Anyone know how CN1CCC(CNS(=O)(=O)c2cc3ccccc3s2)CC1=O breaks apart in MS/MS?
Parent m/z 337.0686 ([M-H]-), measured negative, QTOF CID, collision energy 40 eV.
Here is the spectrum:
strong (>30%): 211.985 147.014 133.012
medium (5-30%): 337.069 77.966
weak (<5%): 196.973 139.087 64.971
CCS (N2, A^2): 180.5
